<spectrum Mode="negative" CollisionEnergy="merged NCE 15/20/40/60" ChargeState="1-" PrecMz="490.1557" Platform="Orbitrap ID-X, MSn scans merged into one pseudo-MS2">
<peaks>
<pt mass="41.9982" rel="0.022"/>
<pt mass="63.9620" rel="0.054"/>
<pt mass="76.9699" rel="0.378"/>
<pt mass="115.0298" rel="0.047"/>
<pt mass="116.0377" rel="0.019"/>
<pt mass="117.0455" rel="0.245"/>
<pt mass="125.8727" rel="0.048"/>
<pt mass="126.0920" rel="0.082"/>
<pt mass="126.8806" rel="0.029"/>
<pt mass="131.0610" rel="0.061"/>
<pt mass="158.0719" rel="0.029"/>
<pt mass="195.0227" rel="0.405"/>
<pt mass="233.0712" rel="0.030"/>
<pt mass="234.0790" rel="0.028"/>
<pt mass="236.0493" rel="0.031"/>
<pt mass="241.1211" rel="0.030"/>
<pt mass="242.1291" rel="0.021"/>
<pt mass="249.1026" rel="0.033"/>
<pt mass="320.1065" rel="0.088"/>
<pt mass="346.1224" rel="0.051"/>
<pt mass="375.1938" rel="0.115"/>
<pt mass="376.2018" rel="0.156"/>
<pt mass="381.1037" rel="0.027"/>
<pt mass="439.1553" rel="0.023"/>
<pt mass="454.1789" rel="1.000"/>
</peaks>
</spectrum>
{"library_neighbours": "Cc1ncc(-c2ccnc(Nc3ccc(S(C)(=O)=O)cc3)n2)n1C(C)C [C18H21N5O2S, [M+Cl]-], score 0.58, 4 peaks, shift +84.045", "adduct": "[M+Cl]-", "formula": "C24H29N3O4S", "rdbe": "12", "smiles": "N(c1cccc(C2=NN(C(=O)C3CCCCC3)C(c3ccc(OC)cc3)C2)c1)S(C)(=O)=O"}
